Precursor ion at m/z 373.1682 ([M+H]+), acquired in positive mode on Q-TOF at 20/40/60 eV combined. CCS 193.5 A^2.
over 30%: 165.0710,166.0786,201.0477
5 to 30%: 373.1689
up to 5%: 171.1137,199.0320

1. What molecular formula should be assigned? C21H25ClN2O2
2. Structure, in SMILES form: O=C(O)CCCN1CCN(C(c2ccccc2)c2ccccc2Cl)CC1
